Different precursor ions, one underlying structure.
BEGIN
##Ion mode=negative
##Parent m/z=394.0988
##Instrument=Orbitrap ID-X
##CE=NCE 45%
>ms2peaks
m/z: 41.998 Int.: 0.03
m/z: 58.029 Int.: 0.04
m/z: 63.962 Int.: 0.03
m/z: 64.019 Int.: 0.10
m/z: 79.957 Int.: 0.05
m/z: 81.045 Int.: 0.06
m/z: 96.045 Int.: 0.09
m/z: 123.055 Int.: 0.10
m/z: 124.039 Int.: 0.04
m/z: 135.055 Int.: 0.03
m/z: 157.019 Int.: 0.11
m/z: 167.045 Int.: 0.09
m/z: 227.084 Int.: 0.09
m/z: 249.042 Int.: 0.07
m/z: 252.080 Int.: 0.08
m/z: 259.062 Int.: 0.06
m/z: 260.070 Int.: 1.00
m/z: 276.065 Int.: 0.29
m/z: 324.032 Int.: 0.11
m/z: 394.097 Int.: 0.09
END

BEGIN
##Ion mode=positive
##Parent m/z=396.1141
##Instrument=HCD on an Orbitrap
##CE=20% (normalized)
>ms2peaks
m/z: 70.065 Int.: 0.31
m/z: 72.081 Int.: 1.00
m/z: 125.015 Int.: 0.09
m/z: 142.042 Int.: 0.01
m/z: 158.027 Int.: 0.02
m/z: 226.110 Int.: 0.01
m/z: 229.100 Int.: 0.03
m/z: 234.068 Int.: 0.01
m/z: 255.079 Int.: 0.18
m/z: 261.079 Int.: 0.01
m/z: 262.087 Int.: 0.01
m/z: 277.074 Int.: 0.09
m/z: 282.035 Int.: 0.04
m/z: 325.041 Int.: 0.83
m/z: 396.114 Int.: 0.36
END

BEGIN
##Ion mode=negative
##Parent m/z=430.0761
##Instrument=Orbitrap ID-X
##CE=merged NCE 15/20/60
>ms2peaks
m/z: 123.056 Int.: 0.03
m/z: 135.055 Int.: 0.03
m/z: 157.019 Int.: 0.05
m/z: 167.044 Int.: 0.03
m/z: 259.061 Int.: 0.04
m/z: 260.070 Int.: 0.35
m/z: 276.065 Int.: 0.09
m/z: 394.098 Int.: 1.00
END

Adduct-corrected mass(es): 395.1061 from 394.0988 as [M-H]-, 395.1068 from 396.1141 as [M+H]+, 395.1067 from 430.0761 as [M+Cl]-.
Formula: C18H22ClN3O3S
Fragments: from the [M+Cl]- precursor, 394.098 C18H21ClN3O3S-
Class: Organic acids and derivatives > Carboxylic acids and derivatives > Carboxylic acid derivatives
Smiles: Cc1[nH]c(C(=O)NCc2ccccc2Cl)c(C)c1S(=O)(=O)N1CCCC1
Name: N-[(2-CHLOROPHENYL)METHYL]-3,5-DIMETHYL-4-(PYRROLIDINE-1-SULFONYL)-1H-PYRROLE-2-CARBOXAMIDE
